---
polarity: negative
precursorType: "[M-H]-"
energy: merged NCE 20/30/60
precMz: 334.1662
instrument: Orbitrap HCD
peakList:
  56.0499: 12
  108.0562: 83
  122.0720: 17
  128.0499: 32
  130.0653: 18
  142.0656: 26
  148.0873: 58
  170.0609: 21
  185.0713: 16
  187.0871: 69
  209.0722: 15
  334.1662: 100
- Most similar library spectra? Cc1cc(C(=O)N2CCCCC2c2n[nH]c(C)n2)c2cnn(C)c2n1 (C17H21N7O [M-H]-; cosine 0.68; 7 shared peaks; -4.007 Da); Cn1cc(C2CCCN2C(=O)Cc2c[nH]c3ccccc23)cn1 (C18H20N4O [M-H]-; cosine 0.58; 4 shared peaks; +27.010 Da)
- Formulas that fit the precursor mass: C18H25NO5 (+0.6 ppm), C16H27F2NO2S (+1.3 ppm), C19H21N5O (-3.4 ppm), C11H23ClFN9 (-4.2 ppm); 14 CHNOPSFCl formulas within 5 ppm
- Identify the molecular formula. C19H21N5O
- Which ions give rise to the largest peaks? 187.0871 C11H11N2O-, 170.0609 C11H8NO-, 148.0873 C8H10N3-, 142.0656 C10H8N-, 130.0653 C9H8N-, 128.0499 C9H6N-, 122.0720 C6H8N3-, 108.0562 C5H6N3-
- Identify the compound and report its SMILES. Cc1ccc(N2CC(N(C)C(=O)Cc3c[nH]c4ccccc34)C2)nn1
